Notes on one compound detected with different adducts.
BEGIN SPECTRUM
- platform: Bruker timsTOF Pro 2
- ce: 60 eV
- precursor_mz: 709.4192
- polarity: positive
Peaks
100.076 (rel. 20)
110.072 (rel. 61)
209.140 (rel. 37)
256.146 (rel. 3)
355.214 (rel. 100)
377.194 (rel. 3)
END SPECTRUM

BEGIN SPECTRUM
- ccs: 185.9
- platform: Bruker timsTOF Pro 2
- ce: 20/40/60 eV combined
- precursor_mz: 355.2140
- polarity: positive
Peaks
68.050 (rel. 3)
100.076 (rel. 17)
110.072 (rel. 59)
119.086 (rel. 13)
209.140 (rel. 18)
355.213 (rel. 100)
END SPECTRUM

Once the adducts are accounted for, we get 354.2060 from 709.4192 as [2M+H]+; 354.2067 from 355.2140 as [M+H]+.
Top-ranked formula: C20H26N4O2
Major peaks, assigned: from the [2M+H]+ precursor, 355.214 C20H27N4O2+; 209.140 C10H17N4O+; 110.072 C5H8N3+; 100.076 C5H10NO+
What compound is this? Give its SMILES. O=C(Cc1cc(C)ccc1C)N1CC(OC)CC1c1nnc2n1CCC2
